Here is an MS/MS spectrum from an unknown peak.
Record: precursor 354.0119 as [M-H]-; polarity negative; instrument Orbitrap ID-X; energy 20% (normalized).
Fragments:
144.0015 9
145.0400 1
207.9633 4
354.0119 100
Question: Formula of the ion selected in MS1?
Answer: C14H10ClFN3O3S-
Question: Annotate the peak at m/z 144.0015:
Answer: C6H4ClFN-
Question: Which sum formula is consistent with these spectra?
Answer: C14H11ClFN3O3S
Question: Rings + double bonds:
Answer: 10
Question: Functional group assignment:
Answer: aniline nitrogen, sulfonamide, benzene ring, furan, pyrazole, aryl fluoride, aryl chloride
Question: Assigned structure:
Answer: Cc1oc(-c2ccn[nH]2)cc1S(=O)(=O)Nc1ccc(F)c(Cl)c1
Question: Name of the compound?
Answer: N-(3-CHLORO-4-FLUOROPHENYL)-2-METHYL-5-(1H-PYRAZOL-5-YL)FURAN-3-SULFONAMIDE
